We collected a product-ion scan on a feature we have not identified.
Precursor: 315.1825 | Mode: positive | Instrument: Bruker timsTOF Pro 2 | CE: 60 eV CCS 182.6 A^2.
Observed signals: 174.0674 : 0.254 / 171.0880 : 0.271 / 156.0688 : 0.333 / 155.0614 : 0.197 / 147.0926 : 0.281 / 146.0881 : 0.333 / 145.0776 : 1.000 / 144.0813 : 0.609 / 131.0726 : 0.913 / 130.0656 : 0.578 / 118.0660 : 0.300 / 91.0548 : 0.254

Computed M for [M+H]+: 315.1825 - 1.0073 = 314.1752
Searched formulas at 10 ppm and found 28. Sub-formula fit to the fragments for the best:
C10H22N10S +0.8 ppm, 85%
C17H22N4O2 +3.0 ppm, 94%
C10H19FN10O +7.9 ppm, 85%
Fragment-based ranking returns C17H22N4O2; error = +3.0 ppm, RDBE = 9.
Reading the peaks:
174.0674 C9H8N3O+, loss of C8H15NO
156.0688 C10H8N2+, loss of C7H15N2O2
155.0614 C10H7N2+, loss of C7H16N2O2
91.0548 C7H7+, loss of C10H16N4O2
Assign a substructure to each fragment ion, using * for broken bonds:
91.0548 *c1ccc(C)cc1
Our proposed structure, Cc1ccc(-n2nc(NC(=O)N3CCOCC3C)cc2C)cc1, matches the formula C17H22N4O2.
